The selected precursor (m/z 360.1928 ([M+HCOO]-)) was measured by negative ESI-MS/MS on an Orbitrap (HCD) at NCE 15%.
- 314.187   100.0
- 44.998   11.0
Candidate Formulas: C18H25N3O2 (-0.3 ppm), C8H23F2N9O2 (+1.0 ppm), C10H27ClFN7O (-1.2 ppm), C11H25N9S (-2.4 ppm); 11 CHNOPSFCl formulas within 5 ppm
Formula: C18H25N3O2
Groups: amide; urea; benzene ring
Smiles: Cc1ccc(NC(=O)NC2CCCCC2)cc1NC(=O)C1CC1
